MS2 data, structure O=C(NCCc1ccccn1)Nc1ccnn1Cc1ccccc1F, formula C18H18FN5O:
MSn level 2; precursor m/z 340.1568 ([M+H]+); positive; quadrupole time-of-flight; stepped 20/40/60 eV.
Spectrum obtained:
mz|norm. int.
78.0343|3.9
83.0295|4.0
94.0656|7.5
106.0656|60.4
109.0453|100.0
123.0923|60.0
149.0717|15.9
192.0937|3.7
218.0734|53.7
Ion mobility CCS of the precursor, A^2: 176.1
